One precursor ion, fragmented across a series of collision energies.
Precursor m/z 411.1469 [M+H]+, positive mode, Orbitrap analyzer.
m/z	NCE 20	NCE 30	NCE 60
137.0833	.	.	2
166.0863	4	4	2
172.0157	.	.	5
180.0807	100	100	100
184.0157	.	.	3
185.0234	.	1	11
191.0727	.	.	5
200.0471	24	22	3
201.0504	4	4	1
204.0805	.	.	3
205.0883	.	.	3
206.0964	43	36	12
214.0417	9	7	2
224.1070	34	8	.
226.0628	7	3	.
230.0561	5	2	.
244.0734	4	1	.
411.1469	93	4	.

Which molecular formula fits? C23H23ClN2O3
Top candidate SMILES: COc1cc(NCC(O)Cn2c3ccccc3c3ccccc32)c(OC)cc1Cl
